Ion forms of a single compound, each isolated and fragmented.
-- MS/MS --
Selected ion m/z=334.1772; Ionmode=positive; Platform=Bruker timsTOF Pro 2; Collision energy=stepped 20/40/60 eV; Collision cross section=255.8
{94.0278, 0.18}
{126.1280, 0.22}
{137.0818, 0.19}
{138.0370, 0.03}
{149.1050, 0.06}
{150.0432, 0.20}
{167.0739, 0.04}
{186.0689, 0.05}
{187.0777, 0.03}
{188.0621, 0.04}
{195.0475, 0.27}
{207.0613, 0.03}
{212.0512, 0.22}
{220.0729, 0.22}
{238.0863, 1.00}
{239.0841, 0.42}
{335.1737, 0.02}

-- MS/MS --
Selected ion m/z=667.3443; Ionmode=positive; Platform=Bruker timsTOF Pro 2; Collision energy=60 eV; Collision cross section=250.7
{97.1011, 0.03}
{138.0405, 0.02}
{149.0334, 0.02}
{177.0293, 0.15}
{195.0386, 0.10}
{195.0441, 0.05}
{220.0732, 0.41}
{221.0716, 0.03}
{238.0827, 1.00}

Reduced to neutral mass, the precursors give 333.1699 from 334.1772 as [M+H]+, 333.1685 from 667.3443 as [2M+H]+.
{"formula": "C17H23N3O4", "fragments": "from the [2M+H]+ precursor, 238.0827 C10H12N3O4+; 220.0732 C10H10N3O3+; 177.0293 C8H5N2O3+", "smiles": "CC1CCCCC1OCCNC(=O)Cn1c(=O)oc2cccnc21"}
